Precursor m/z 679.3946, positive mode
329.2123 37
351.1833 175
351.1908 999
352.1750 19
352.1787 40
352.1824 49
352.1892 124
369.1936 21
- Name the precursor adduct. [2M+Na]+
- Exact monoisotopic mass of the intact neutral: 328.2012
- Which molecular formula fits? C17H24N6O
- Instrument: Bruker timsTOF Pro 2
- Collision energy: 20 eV
